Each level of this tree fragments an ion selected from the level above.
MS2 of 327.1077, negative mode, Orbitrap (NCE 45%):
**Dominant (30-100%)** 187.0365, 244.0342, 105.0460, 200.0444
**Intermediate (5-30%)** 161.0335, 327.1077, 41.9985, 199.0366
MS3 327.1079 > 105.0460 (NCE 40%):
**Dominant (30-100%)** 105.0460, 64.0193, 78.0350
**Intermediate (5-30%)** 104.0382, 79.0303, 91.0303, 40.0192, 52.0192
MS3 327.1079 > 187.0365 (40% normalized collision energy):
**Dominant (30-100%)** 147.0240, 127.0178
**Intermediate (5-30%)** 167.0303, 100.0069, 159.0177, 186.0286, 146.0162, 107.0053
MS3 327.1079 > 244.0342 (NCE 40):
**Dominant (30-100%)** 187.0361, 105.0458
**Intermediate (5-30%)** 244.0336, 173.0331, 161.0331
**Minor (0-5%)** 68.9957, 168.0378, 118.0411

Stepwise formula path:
C14H14F3N4O2- -(C8H9F3N2O2)-> C6H5N2-
adduct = [M-H]-
formula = C14H15F3N4O2
smiles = Cc1nc(C(=O)Nc2cc(C(C)(C)C)no2)cc(C(F)(F)F)n1
